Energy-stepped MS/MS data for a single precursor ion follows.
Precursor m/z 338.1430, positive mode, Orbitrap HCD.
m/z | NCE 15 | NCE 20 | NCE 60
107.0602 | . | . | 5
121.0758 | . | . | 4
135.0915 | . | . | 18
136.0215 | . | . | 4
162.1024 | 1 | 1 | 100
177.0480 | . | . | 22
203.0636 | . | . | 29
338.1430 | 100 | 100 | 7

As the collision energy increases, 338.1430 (C18H20N5S+) gives way to 162.1024 (C9H12N3+) as the dominant ion.
{"adduct": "[M+H]+", "formula": "C18H19N5S", "smiles": "c1ccc2c(N3CCN(c4ncnc5c4CCC5)CC3)nsc2c1"}
